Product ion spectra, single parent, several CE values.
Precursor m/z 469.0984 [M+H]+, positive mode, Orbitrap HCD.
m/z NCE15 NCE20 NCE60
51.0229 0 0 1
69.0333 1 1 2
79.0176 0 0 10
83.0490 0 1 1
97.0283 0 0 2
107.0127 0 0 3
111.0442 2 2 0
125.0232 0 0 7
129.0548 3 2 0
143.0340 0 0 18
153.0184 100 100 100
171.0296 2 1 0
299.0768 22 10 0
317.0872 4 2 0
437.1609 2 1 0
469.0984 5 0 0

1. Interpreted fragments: 299.0768 C13H15O8+; 153.0184 C7H5O4+; 143.0340 C6H7O4+
2. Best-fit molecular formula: C20H20O13
3. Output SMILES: O=C(OCC1OCC(OC(=O)c2cc(O)c(O)c(O)c2)C(O)C1O)c1cc(O)c(O)c(O)c1
4. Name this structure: Ginnalin a
5. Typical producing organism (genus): Acer
